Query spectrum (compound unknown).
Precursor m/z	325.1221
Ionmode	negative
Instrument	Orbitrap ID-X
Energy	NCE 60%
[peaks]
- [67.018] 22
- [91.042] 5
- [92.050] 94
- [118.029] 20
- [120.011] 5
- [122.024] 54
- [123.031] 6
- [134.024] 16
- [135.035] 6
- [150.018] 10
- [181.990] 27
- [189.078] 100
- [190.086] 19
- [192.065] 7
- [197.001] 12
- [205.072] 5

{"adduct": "[M-H]-", "neutral_mass": "326.1300", "precursor_ion": "C15H21N2O4S-", "fragments": "189.078 C11H11NO2-; 181.990 C7H4NO3S-; 92.050 C6H6N-", "formula": "C15H22N2O4S", "rdbe": "6", "groups": "amide, sulfonamide, benzene ring", "smiles": "C(=O)(Nc1ccc(S(=O)(=O)NC(C)(C)C)cc1)C1CCCO1"}
